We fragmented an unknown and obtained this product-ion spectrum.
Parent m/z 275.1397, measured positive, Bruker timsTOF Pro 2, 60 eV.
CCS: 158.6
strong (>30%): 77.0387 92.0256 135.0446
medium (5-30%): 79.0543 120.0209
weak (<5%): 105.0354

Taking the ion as [M+H-CH3OH]+, the neutral mass is 275.1397 + 31.0189 = 306.1586 Da.
We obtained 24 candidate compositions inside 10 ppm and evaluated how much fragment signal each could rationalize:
C9H22N8O2S 0.0 ppm, 97%
C16H22N2O4 +2.2 ppm, 100%
C11H23ClN6O2 +5.0 ppm, 99%
C10H23N6O3P +5.6 ppm, 100%
C9H19FN8O3 +7.3 ppm, 100%
Parsimony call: C16H22N2O4 (+2.2 ppm, RDBE 7) beats C10H23N6O3P, which covers the fragments equally but needs more heteroatom kinds.
Peak-by-peak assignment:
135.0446 C8H7O2+, loss of C7H12N2O; methylenedioxybenzyl or methoxybenzoyl
120.0209 C7H4O2+, loss of C8H15N2O
92.0256 C6H4O+, loss of C9H15N2O2
79.0543 C6H7+, loss of C9H12N2O3
77.0387 C6H5+, loss of C9H14N2O3; phenyl
Pieces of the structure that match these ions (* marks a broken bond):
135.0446 *C(=O)c1ccccc1OC
120.0209 *Oc1ccccc1C(*)=O
92.0256 *Oc1ccccc1*
79.0543 *c1ccccc1*
Everything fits CNC(=O)C1(COC)CCCN1C(=O)c1ccccc1OC, a C16H22N2O4 molecule.
